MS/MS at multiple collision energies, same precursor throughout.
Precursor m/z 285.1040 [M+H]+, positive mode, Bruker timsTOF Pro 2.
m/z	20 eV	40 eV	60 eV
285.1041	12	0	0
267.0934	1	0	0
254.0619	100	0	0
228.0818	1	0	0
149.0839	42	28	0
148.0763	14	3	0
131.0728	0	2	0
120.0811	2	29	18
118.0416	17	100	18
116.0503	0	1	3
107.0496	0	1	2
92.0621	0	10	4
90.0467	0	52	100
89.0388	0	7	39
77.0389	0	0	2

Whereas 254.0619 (C15H9FNO2+) is the most intense fragment under gentle conditions, 90.0467 (C7H6+) prevails under harsh ones.
Label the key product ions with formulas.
254.0619 C15H9FNO2+; 149.0839 C9H11NO+; 120.0811 C8H10N+; 118.0416 C8H6O+; 92.0621 C7H8+; 90.0467 C7H6+; 89.0388 C7H5+
Molecular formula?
C16H13FN2O2
What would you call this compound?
4-[(2-cyano-3-fluorophenoxy)methyl]-N-methylbenzamide
Identify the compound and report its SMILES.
CNC(=O)c1ccc(COc2cccc(F)c2C#N)cc1
